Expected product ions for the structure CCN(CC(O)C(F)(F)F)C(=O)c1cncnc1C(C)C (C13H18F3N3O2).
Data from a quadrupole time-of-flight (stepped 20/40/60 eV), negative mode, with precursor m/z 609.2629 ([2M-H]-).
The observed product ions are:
234.1251 100 C12H16N3O2-
204.1157 47
206.1309 12
175.0744 9
CCS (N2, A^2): 229.1
